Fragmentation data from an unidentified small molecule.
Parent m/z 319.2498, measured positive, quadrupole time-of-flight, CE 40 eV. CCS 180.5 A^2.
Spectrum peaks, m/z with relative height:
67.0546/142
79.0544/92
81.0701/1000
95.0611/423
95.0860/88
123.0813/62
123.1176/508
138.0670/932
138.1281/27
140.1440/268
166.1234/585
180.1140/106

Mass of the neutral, [M+H]+ basis: 319.2498 - 1.0073 = 318.2425 Da
Tolerance 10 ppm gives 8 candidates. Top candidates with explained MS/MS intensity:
C18H30N4O +1.8 ppm, 100%
C15H31FN4O2 -1.8 ppm, 48%
C11H27FN10 +6.6 ppm, 74%
Alternative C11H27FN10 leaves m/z 138.0670 unexplained; C18H30N4O annotates it as C6H8N3O+.
Fragments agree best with C18H30N4O, which has 6 rings plus double bonds and a +1.8 ppm error.
Proposed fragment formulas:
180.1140 C9H14N3O+, loss of C9H17N
166.1234 C10H16NO+, loss of C8H15N3
140.1440 C9H18N+, loss of C9H13N3O
138.0670 C6H8N3O+, loss of C12H23N
123.1176 C9H15+, loss of C9H16N4O
95.0611 C5H7N2+, loss of C13H24N2O
81.0701 C6H9+, loss of C12H22N4O
79.0544 C6H7+, loss of C12H24N4O
67.0546 C5H7+, loss of C13H24N4O
Fragment-to-structure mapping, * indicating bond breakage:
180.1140 *C(=O)NCCc1ccn(C(C)C)n1
166.1234 *C(=O)N1C(C)CC2CCCCC21
140.1440 *N1C(C)CC2CCCCC21
138.0670 *C(=O)NCCc1ccn(*)n1
ID: CC1CC2CCCCC2N1C(=O)NCCc1ccn(C(C)C)n1  FORMULA: C18H30N4O
